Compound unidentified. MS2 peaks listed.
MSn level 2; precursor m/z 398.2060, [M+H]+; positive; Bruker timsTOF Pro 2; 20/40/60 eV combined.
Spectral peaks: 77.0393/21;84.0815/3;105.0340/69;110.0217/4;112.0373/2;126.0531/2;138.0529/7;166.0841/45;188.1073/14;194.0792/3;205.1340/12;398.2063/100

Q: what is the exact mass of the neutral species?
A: 397.1977
Q: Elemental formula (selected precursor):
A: C20H27F3N3O2+
Q: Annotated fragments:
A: 188.1073 C12H14NO+, 166.0841 C7H11F3N+, 105.0340 C7H5O+
Q: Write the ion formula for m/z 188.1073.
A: C12H14NO+
Q: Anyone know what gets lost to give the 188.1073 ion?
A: C8H13F3N2O
Q: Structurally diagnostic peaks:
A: 105.0340 = benzoyl; 84.0815 = tetrahydropyridinium (piperidine type)
Q: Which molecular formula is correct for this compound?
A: C20H26F3N3O2
Q: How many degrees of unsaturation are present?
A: 8
Q: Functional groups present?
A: amide; tertiary amine; benzene ring; piperidine; trifluoromethyl
Q: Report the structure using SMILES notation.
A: O=C(NC1CCN(C(=O)c2ccccc2)CC1)C1CCCN(CC(F)(F)F)C1
